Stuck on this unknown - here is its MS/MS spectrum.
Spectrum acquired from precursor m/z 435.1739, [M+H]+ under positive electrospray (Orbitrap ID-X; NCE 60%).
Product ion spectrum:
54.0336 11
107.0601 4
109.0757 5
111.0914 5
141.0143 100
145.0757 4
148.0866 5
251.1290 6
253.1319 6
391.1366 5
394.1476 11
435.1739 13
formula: C23H20F2N6O
smiles: Cc1nn(-c2ccc(Nc3ccc(NC(=O)c4c(F)cccc4F)cc3)nn2)c(C)c1C
